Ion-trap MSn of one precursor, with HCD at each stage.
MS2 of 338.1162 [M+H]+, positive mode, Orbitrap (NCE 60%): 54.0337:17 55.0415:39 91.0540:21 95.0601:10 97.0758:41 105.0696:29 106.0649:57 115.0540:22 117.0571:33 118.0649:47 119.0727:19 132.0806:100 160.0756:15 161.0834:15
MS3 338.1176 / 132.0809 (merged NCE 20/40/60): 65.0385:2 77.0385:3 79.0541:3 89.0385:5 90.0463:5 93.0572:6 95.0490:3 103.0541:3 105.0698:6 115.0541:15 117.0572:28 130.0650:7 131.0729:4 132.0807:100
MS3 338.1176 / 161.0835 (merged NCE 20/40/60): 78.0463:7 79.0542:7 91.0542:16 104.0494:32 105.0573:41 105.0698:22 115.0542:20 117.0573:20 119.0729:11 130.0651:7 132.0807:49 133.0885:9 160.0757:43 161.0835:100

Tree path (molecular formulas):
C15H20N3O4S+, minus C6H10N2O4S gives C9H10N+
C15H20N3O4S+, minus C5H9N2O3S gives C10H11NO+
1. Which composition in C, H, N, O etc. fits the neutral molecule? C15H19N3O4S
2. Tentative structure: Cc1cnn(C)c1S(=O)(=O)Nc1ccc(CCCC(=O)O)cc1
